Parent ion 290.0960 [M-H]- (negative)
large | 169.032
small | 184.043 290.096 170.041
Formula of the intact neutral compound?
C14H17N3O2S
For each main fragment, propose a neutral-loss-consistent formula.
169.032 C8H9O2S-
Which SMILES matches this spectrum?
CCc1ccccc1S(=O)(=O)NC(C)c1cnccn1
Name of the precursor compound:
2-ethyl-N-[(1R)-1-(pyrazin-2-yl)ethyl]benzene-1-sulfonamide
Which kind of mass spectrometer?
Bruker timsTOF Pro 2
Which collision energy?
40 eV
Collision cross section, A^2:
164.5
